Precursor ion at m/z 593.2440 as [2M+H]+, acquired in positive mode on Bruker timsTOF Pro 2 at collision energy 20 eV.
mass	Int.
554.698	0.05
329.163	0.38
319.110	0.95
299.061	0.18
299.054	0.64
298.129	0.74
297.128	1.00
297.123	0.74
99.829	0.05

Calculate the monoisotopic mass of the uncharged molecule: 296.1195. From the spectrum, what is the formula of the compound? C14H20N2O3S.
